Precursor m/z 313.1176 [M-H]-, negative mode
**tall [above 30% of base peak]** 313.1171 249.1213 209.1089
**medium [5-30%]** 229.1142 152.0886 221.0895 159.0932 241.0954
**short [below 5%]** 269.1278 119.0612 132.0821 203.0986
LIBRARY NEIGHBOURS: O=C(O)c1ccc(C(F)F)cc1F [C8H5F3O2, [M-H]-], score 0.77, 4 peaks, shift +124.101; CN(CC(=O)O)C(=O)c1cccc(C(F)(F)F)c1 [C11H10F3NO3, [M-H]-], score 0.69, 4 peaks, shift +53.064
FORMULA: C15H17F3N2O2
SMILES: O=C(O)c1cccnc1N1CCC(C(F)(F)F)C2(CCC2)C1
INSTRUMENT: Bruker timsTOF Pro 2
COLLISION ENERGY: 20 eV
CCS: 166.6
